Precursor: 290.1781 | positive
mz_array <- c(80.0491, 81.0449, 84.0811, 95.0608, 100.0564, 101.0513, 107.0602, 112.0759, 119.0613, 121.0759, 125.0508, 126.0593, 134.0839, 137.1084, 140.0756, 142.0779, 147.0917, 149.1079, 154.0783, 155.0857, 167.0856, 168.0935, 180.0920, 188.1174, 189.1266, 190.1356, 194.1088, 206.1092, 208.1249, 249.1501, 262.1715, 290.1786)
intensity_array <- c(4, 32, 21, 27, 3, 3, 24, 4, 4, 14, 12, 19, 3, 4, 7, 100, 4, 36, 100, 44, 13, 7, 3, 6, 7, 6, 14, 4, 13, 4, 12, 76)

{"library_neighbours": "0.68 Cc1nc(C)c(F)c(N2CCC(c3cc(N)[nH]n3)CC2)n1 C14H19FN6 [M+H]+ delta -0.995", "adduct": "[M+H]+", "formula": "C15H20FN5", "fragments": "154.0783 C7H9FN3+; 149.1079 C9H13N2+; 142.0779 C6H9FN3+", "rdbe": "8", "groups": "piperidine; pyrazole; pyrimidine; aryl fluoride", "smiles": "Cc1nc(C)c(F)c(N2CCC(Cc3ccn[nH]3)CC2)n1", "instrument": "Bruker timsTOF Pro 2", "collision_energy": "40 eV", "ccs": "170.4"}
